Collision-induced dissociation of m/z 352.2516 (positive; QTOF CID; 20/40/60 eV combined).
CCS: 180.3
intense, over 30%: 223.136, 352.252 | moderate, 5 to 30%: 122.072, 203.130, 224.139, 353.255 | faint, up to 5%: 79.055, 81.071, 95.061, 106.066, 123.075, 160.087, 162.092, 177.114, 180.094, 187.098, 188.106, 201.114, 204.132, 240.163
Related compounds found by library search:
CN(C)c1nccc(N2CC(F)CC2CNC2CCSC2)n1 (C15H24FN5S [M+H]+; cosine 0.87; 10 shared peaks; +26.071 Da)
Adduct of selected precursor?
[M+H]+
Formulas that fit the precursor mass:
C18H30FN5O (+2.5 ppm), C17H34FNO5 (+6.3 ppm), C13H33N7O2S (+7.6 ppm), C20H33NO4 (+9.6 ppm); 15 CHNOPSFCl formulas within 10 ppm
Formula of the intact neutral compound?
C18H30FN5O
The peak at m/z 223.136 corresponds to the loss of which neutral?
C7H15NO
Best-matching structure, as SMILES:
n1ccc(N2CC(F)CC2CNC2CCC(OC)CC2)nc1N(C)C
